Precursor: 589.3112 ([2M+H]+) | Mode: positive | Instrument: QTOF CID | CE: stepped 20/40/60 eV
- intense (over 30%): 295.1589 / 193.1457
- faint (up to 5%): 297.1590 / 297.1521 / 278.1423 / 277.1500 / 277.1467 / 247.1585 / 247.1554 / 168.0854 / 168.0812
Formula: C14H22N4OS
Fragments: 295.1589 C14H23N4OS+; 193.1457 C10H17N4+
Smiles: C1CCc2nnc(C3CCN(C(=O)C(C)SC)CC3)n21
